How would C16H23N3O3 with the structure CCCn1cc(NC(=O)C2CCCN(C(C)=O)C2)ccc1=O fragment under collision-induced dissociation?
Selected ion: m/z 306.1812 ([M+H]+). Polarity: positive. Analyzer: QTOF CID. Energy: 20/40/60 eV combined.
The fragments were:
84.081: 339 / 93.045: 55 / 111.056: 158 / 112.076: 425 / 126.092: 99 / 153.103: 341 / 154.086: 43 / 187.087: 30 / 204.114: 22 / 246.161: 65 / 288.172: 23 / 306.182: 1000
Ion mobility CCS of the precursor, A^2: 173.8
